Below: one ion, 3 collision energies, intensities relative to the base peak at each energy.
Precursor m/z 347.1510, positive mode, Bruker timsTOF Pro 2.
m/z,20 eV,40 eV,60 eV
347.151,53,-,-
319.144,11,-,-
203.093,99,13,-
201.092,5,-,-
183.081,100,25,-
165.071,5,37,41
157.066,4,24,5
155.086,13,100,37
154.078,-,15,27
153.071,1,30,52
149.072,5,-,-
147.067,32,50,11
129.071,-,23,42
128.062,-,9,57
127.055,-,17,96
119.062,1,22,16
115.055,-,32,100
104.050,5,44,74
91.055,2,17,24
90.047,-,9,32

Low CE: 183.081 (C13H11O+) most intense. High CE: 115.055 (C9H7+) most intense.
ADDUCT	[M+H]+
FRAGMENTS	203.093 C10H11N4O+; 183.081 C13H11O+; 165.071 C13H9+; 157.066 C11H9O+; 155.086 C12H11+; 154.078 C12H10+; 153.071 C12H9+; 147.067 C7H7N4+
FORMULA	C20H18N4O2
SMILES	OC(COc1cccc2ccccc12)Cn1nnc(-c2ccccc2)n1
NAME	1-(naphthalen-1-yloxy)-3-(5-phenyl-2H-1,2,3,4-tetrazol-2-yl)propan-2-ol
